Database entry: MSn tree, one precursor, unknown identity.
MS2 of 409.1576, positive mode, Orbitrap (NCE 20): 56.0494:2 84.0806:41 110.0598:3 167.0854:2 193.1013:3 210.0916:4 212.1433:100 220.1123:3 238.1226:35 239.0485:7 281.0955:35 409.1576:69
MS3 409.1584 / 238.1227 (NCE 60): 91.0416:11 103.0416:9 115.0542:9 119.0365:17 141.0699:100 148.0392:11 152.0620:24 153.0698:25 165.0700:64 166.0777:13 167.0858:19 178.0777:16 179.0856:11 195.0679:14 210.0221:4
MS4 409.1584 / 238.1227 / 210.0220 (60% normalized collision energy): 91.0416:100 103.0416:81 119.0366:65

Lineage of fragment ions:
C23H25N2O3S+, minus C7H9NO2S gives C16H16NO+
What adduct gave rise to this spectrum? [M+H]+. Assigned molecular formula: C23H24N2O3S. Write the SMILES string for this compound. CS(=O)(=O)c1cccc(NC(=O)N2CCC(c3cccc4ccccc34)CC2)c1.
